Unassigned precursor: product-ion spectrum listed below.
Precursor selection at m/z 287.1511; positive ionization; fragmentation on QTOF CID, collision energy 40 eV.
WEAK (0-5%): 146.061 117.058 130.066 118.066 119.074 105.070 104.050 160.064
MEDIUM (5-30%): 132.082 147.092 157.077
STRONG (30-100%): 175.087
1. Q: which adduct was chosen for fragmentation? [M+H]+
2. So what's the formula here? C15H18N4O2
3. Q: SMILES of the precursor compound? CC(C)c1noc(CNc2ccc3c(c2)CCNC3=O)n1
